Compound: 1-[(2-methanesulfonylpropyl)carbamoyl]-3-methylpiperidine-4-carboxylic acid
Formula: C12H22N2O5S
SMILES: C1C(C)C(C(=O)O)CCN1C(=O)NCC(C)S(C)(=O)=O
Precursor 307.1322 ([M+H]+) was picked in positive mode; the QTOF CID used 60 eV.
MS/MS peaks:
m/e: 81.071 79.055 98.097 77.040 82.030 96.082 124.076 82.066 126.092 80.050 128.071 68.051 96.045 94.065 106.065 83.074 86.061 108.082 70.066 69.071
Relative intensity: 100 74 25 18 18 14 14 8 7 7 5 5 5 4 4 4 4 3 3 3
label: [C6H9+] [C6H7+] [C6H12N+] [C6H5+] [C4H4NO+] [C6H10N+] [C7H10NO+] [C5H8N+] [C7H12NO+] [C5H6N+] [C6H10NO2+] [C4H6N+] [C5H6NO+] [C6H8N+] [C7H8N+] [C5H9N+] [C4H8NO+] [C7H10N+] [C4H8N+] [C5H9+]
